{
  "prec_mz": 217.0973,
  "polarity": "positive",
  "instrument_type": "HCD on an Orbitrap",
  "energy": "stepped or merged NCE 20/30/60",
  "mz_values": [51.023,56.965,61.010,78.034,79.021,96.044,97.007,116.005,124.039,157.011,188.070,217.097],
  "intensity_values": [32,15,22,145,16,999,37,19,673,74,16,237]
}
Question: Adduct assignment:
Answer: [M+H-H2O]+
Question: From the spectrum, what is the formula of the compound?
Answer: C12H14N2O3
Question: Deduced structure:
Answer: O=C(O)C1CCCN(C(=O)c2ccccn2)C1
